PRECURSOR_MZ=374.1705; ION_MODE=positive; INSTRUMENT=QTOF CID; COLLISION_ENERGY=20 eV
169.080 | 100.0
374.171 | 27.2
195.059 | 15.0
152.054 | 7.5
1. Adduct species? [M+H]+
2. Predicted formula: C20H24FN3OS
3. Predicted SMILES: Cc1nc(C2CCCN2C(=O)NCC2(c3ccc(F)cc3)CCC2)cs1
